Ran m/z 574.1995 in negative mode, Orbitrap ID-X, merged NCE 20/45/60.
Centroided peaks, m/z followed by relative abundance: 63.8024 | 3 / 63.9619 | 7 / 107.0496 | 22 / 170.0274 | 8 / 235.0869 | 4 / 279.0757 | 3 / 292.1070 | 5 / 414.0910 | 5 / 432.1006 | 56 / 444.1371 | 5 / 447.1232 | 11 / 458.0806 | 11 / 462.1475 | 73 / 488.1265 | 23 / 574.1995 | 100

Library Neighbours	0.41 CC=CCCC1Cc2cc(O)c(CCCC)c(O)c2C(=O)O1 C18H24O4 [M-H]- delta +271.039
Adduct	[M-H]-
Formula	C31H33N3O6S
Fragments	444.1371 C25H22N3O3S-, 235.0869 C15H11N2O-, 170.0274 C7H8NO2S-, 107.0496 C7H7O-, 63.9619 O2S-
Class	Benzenesulfonamides
Smiles	COc1cc(C(=O)NS(=O)(=O)c2ccccc2C)ccc1Cc1cn(C)c2ccc(NC(=O)OC3CCCC3)cc12
Name	zafirlukast
